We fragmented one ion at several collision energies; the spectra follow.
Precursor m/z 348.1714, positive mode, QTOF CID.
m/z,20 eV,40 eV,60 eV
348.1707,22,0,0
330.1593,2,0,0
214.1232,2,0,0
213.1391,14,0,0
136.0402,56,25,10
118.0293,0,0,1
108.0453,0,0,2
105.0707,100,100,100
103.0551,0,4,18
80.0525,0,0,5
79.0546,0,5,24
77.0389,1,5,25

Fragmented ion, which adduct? [M+H]+
What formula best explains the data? C21H21N3O2
Top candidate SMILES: O=C(Nc1ccccc1NCc1ccccc1C)c1c[nH]c(=O)cc1C
